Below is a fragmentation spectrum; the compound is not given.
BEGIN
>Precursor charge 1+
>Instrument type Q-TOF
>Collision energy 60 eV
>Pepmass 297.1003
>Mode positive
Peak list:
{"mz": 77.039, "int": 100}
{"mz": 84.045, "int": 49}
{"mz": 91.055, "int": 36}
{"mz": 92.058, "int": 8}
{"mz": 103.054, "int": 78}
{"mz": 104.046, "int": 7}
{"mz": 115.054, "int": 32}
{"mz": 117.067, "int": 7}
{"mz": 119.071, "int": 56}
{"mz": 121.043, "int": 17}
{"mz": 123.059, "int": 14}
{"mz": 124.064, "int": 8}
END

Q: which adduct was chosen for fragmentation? [M+H]+
So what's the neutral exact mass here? 296.0928
Can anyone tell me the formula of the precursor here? C14H18ClN2O3+
What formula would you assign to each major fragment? 115.054 C9H7+, 103.054 C8H7+, 91.055 C7H7+, 84.045 C4H6NO+, 77.039 C6H5+
Assign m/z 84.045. C4H6NO+
The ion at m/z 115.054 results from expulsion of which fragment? C5H11ClN2O3
Do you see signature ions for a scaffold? 91.055 = benzyl/tropylium; 77.039 = phenyl
Q: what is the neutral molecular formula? C14H17ClN2O3
Rings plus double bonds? 7
List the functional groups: amide; lactam; methoxy; benzene ring; aryl chloride
SMILES: COC(CNC(=O)C1CCC(=O)N1)c1cccc(Cl)c1
